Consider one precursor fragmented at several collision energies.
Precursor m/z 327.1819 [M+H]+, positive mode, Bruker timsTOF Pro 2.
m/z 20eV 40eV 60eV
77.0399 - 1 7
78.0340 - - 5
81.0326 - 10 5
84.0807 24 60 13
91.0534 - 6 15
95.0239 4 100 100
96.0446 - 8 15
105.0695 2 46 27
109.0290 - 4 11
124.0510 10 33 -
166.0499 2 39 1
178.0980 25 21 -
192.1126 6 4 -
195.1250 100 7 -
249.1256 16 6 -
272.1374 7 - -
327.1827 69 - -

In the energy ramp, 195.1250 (C9H15N4O+) starts as the base peak and 95.0239 (C4H3N2O+) ends as it.
Write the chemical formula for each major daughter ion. 195.1250 C9H15N4O+; 178.0980 C9H12N3O+; 124.0510 C5H6N3O+; 105.0695 C8H9+; 96.0446 C5H6NO+; 95.0239 C4H3N2O+; 91.0534 C7H7+; 84.0807 C5H10N+
Determine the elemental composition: C18H22N4O2
Resolved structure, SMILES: c1cccc(CCC(=O)NC2CCN(C(=O)c3cc[nH]n3)CC2)c1
